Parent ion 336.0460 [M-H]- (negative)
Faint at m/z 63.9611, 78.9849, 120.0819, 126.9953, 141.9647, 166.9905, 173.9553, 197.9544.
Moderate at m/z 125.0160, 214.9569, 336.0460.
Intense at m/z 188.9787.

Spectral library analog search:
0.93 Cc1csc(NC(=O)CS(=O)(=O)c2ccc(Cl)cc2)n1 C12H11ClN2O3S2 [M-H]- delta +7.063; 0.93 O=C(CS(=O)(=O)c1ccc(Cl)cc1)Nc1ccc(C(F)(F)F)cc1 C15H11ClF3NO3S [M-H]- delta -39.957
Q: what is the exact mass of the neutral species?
337.0539
Anyone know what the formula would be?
C16H16ClNO3S
Composition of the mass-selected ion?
C16H15ClNO3S-
Annotation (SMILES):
CCc1ccc(NC(=O)CS(=O)(=O)c2ccc(Cl)cc2)cc1
What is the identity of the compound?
2-(4-chlorobenzenesulfonyl)-N-(4-ethylphenyl)acetamide
Instrument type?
Bruker timsTOF Pro 2
Energy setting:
20/40/60 eV combined
CCS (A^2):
192.6
